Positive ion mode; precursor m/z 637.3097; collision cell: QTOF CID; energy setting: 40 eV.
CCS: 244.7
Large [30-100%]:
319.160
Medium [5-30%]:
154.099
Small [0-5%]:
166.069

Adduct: [2M+H]+
Formula: C16H22N4OS
Name: N-[1-(4-methyl-1,3-thiazol-2-yl)cyclopentyl]-3-(1-methyl-1H-imidazol-5-yl)propanamide
Smiles: c1(CCC(=O)NC2(c3nc(C)cs3)CCCC2)cncn1C
